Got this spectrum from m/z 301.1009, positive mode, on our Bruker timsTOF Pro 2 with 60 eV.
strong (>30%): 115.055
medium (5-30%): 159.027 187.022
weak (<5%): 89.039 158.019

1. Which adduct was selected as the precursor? [M+H]+
2. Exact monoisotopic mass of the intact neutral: 300.0932
3. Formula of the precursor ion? C16H17N2O2S+
4. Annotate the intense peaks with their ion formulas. 187.022 C11H7OS+; 159.027 C10H7S+; 158.019 C10H6S+
5. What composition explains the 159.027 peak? C10H7S+
6. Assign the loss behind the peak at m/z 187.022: C5H10N2O
7. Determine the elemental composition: C16H16N2O2S
8. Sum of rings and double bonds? 10
9. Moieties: amide; lactam; benzene ring; piperazine; thiophene
10. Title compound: 1-methyl-4-(4-phenylthiophene-3-carbonyl)piperazin-2-one
11. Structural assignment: CN1CCN(C(=O)c2cscc2-c2ccccc2)CC1=O
